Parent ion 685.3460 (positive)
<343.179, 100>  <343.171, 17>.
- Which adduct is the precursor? [2M+H]+
- Uncharged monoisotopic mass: 342.1692
- Which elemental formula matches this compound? C18H22N4O3
- Number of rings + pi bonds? 10
- MS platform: Bruker timsTOF Pro 2
- Energy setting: 40 eV
- CCS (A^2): 264.0
